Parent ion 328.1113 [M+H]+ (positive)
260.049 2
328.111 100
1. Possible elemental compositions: C17H17N3O2S (-0.4 ppm), C10H17N9S2 (-2.5 ppm), C14H18FN3O3S (-3.9 ppm); 29 CHNOPSFCl formulas within 5 ppm
2. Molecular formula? C17H17N3O2S
3. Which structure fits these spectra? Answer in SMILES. O=c1c2sccc2n(CC2CCC2)c(=O)n1Cc1ccccn1
4. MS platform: Orbitrap ID-X
5. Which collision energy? NCE 20%
